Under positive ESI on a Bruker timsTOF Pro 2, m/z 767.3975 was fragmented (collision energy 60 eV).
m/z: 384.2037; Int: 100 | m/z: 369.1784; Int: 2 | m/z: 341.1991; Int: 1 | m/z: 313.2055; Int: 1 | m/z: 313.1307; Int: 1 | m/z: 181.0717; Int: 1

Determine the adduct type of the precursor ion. [2M+H]+
Which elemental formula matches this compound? C20H25N5O3
What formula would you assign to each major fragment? 384.2037 C20H26N5O3+
Which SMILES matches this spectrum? COc1ccccc1CC1CCN(c2nc3c(c(=O)[nH]c(=O)n3C)n2C)CC1
